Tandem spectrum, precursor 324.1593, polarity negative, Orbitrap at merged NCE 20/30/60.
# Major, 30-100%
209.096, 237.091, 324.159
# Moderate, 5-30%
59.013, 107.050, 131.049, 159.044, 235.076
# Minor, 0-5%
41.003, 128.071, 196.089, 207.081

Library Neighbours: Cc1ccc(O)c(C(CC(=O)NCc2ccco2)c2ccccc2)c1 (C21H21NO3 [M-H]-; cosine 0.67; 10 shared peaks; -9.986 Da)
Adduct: [M-H]-
Neutral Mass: 325.1678
Formula: C20H23NO3
Precursor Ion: C20H22NO3-
Fragments: 237.091 C16H13O2-; 235.076 C16H11O2-; 209.096 C15H13O-; 159.044 C10H7O2-; 131.049 C9H7O-; 128.071 C6H10NO2-; 107.050 C7H7O-; 41.003 C2HO-
Smiles: Cc1ccc(C(CC(=O)N2CCOCC2)c2ccccc2)c(O)c1
Name: 5-methyl-2-[3-(4-morpholinyl)-3-oxo-1-phenylpropyl]phenol
